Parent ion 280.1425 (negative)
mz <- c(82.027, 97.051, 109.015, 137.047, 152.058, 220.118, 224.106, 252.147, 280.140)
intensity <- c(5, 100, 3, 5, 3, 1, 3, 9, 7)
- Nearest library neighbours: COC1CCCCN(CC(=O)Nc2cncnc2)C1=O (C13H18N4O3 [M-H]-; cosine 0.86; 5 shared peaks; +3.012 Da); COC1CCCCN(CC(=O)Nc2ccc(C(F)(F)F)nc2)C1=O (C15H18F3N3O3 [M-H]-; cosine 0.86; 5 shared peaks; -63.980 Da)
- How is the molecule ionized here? [M-H]-
- If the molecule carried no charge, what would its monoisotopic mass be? 281.1488
- Determine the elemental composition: C12H19N5O3
- Any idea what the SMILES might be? COC1CCCCN(CC(=O)Nc2ncnn2C)C1=O
- Instrument: Bruker timsTOF Pro 2
- Which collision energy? 40 eV
- CCS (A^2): 168.6
